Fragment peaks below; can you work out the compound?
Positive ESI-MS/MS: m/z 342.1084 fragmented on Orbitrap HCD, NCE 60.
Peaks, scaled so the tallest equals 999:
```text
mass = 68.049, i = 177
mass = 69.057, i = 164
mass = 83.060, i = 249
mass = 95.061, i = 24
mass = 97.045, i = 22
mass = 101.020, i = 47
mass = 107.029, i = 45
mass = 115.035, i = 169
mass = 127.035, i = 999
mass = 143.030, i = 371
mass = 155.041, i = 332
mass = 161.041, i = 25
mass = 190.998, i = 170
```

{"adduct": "[M+H]+", "formula": "C15H17F2N3O2S", "groups": "sulfonamide; benzene ring; pyrrolidine; pyrazole; aryl fluoride", "smiles": "Cc1cnn(C2CCN(S(=O)(=O)c3cc(F)c(C)cc3F)C2)c1", "name": "1-[1-(2,5-difluoro-4-methylbenzenesulfonyl)pyrrolidin-3-yl]-4-methyl-1H-pyrazole"}
